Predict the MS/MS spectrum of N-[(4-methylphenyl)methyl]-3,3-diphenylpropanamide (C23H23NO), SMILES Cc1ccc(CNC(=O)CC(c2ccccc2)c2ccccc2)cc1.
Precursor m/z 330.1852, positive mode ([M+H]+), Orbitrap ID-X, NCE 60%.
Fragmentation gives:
# m/e,Abundance
167.0854,175
105.0695,999
103.0539,34
79.0538,57
